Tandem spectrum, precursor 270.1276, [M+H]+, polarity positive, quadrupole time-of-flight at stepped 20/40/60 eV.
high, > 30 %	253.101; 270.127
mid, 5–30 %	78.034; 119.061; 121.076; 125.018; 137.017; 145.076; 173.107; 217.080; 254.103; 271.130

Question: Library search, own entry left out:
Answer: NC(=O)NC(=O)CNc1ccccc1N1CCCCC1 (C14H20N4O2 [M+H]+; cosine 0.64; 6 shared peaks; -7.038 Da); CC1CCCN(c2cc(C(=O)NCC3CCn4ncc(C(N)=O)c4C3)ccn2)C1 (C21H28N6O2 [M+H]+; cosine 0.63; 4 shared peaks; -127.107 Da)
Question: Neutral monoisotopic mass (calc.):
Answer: 269.1198
Question: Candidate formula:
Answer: C12H19N3O2S
Question: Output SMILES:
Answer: CC1CCCN(c2ncccc2S(N)(=O)=O)CC1
